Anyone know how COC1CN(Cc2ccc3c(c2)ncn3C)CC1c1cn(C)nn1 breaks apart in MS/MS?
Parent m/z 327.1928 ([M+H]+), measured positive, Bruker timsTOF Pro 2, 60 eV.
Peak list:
145.0769 100 C9H9N2+
144.0687 17 C9H8N2+
118.0660 11
91.0549 10 C7H7+
117.0580 6
128.0506 3 C9H6N+
89.0395 2
CCS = 250.2
